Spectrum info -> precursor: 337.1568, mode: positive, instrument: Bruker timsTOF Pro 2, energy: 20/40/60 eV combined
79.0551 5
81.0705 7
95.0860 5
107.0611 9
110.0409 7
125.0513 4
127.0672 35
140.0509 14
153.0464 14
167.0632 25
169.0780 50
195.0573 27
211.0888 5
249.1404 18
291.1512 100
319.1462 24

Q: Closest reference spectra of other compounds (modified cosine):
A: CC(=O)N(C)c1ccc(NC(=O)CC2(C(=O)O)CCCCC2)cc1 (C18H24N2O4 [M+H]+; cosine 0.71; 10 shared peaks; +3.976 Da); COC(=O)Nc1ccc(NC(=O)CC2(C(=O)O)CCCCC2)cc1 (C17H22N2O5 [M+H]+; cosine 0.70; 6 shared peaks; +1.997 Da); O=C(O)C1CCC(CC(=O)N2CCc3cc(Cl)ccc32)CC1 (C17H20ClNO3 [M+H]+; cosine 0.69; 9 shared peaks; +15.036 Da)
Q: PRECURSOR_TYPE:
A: [M+H]+
Q: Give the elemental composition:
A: C17H21FN2O4
Q: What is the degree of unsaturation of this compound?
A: 8
Q: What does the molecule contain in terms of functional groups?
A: carboxylic acid; amide; benzene ring; aryl fluoride
Q: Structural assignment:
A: c1(F)ccc(NC(=O)CC2(C(=O)O)CCCCC2)cc1NC(C)=O
Q: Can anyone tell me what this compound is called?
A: 1-{[(3-acetamido-4-fluorophenyl)carbamoyl]methyl}cyclohexane-1-carboxylic acid
